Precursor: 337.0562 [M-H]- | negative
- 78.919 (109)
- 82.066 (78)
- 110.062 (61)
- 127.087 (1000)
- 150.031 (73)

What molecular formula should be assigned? C15H19BrN2O2. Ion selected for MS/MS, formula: C15H18BrN2O2-. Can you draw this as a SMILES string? C(=O)(CCc1ccc(Br)cc1)NC1(C(N)=O)CCCC1. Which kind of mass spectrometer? Bruker timsTOF Pro 2. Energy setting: 40 eV. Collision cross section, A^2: 173.7.
